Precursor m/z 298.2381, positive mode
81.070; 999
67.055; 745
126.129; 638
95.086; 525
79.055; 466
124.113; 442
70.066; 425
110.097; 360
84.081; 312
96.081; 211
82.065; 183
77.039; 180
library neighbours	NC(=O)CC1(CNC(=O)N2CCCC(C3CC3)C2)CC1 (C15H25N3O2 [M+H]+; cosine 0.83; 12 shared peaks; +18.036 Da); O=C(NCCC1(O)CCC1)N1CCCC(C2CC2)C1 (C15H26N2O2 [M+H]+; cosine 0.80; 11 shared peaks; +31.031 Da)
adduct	[M+H]+
formula	C17H31NO3
smiles	COCCC1CCCCN(C(=O)CC2(O)CCCCC2)C1
name	2-(1-hydroxycyclohexyl)-1-[3-(2-methoxyethyl)azepan-1-yl]ethan-1-one
instrument	Bruker timsTOF Pro 2
collision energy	60 eV
ccs	171.9
